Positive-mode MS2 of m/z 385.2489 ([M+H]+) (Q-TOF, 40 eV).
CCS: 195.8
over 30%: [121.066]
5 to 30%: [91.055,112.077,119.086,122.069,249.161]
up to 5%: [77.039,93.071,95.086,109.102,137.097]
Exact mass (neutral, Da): 384.2413. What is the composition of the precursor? C23H33N2O3+. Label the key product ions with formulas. 249.161 C14H21N2O2+; 121.066 C8H9O+; 119.086 C9H11+; 112.077 C6H10NO+; 91.055 C7H7+. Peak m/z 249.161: C14H21N2O2+. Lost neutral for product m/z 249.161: C9H12O. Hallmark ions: 121.066 = methoxybenzyl, 91.055 = benzyl/tropylium, 77.039 = phenyl. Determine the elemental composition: C23H32N2O3. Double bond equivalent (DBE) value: 9. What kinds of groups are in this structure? amide, methoxy, benzene ring, piperidine. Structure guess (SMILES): COc1ccc(CNC(=O)C2CCN(C(=O)C3CC3C3CCCC3)CC2)cc1. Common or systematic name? 1-(2-cyclopentylcyclopropanecarbonyl)-N-[(4-methoxyphenyl)methyl]piperidine-4-carboxamide.
